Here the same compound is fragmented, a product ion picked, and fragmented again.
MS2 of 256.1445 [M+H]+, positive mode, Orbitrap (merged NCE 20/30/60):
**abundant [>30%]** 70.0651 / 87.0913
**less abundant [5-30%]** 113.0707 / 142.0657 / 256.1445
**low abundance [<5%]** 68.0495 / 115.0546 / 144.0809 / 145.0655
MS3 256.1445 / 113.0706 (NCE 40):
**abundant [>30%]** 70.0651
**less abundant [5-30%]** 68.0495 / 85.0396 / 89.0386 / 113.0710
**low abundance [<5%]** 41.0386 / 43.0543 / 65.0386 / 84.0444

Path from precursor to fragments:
C15H18N3O+, minus C10H9N gives C5H9N2O+
Which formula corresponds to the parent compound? C15H17N3O. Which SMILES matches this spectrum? O=C(Nc1cccc2ccccc12)NC1CCNC1.
